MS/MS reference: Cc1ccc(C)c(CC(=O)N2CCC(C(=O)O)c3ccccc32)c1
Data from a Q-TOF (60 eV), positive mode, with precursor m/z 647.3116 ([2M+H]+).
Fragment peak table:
strong (>30%): 119.0865 132.0812 178.0870
medium (5-30%): 145.0656 324.1616
